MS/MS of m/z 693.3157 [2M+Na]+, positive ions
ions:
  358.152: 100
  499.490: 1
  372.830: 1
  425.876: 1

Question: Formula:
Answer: C20H21N3O2
Question: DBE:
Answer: 12
Question: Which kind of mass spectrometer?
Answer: Bruker timsTOF Pro 2
Question: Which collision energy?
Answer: 20 eV
Question: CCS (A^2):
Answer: 278.6
